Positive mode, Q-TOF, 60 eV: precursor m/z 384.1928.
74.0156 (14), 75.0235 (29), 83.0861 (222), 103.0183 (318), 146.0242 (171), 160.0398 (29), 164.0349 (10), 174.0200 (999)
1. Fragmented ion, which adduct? [M+H]+
2. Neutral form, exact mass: 383.1845
3. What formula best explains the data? C21H25N3O4
4. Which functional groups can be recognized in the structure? amide; imide; benzene ring; piperidine
5. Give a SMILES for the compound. N(C(=O)C1CCCCC1)C1CCN(C(=O)c2ccc3c(c2)C(=O)NC3=O)CC1
6. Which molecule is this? N-[1-(1,3-dioxo-2,3-dihydro-1H-isoindole-5-carbonyl)piperidin-4-yl]cyclohexanecarboxamide
